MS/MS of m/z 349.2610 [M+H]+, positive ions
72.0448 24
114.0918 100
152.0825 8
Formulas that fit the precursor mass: C17H37N2O3P (-1.3 ppm), C19H32N4O2 (+3.4 ppm), C19H40OS2 (+4.8 ppm), C12H29FN10O (+7.9 ppm); 12 CHNOPSFCl formulas within 10 ppm
State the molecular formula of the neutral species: C19H32N4O2
Identify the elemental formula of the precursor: C19H33N4O2+
Compute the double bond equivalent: 6
Proposed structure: CC(C)C1CCC(C(=O)Nc2ccn(CCCC(=O)N(C)C)n2)CC1
Name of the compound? (1r,4r)-N-{1-[3-(dimethylcarbamoyl)propyl]-1H-pyrazol-3-yl}-4-(propan-2-yl)cyclohexane-1-carboxamide
Which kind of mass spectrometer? Bruker timsTOF Pro 2
CE: 40 eV
Collision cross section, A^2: 196.1
